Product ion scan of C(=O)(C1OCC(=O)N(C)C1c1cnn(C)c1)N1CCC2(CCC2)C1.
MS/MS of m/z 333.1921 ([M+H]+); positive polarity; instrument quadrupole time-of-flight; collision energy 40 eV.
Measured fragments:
strong (>30%): 95.0861 [C7H11+] 109.0766 [C6H9N2+] 274.1554 [C15H20N3O2+]
medium (5-30%): 77.0383 [C6H5+] 81.0709 [C6H9+] 93.0704 [C7H9+] 109.0654 [C7H9O+] 110.0967 [C7H12N+] 112.1128 [C7H14N+] 122.0479 [C6H6N2O+] 123.0549 [C6H7N2O+] 124.0874 [C6H10N3+] 124.1136 [C8H14N+] 135.0559 [C7H7N2O+] 137.0722 [C7H9N2O+] 138.0922 [C8H12NO+] 139.0508 [C6H7N2O2+] 166.0982 [C8H12N3O+] 194.0932 [C9H12N3O2+]
weak (<5%): 107.0611 [C6H7N2+]
